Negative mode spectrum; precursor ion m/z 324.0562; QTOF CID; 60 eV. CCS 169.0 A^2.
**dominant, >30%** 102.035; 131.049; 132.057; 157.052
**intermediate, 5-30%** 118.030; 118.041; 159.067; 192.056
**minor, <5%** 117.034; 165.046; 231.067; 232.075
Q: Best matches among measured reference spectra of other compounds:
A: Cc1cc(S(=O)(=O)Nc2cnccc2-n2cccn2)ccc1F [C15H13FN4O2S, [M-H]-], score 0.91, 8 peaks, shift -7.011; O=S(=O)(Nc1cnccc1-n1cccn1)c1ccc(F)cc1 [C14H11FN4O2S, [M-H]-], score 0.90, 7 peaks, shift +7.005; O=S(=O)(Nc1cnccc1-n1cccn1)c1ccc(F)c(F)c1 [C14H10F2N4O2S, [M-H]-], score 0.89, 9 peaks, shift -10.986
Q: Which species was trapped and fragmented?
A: [M-H]-
Q: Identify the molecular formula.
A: C15H11N5O2S
Q: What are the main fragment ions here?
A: 159.067 C8H7N4-, 157.052 C8H5N4-, 102.035 C7H4N-
Q: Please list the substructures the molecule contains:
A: nitrile; sulfonamide; benzene ring; pyridine; pyrazole
Q: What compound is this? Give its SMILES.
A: N#Cc1cccc(S(=O)(=O)Nc2cccnc2-n2cccn2)c1
Q: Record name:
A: 3-cyano-N-[2-(1H-pyrazol-1-yl)pyridin-3-yl]benzene-1-sulfonamide
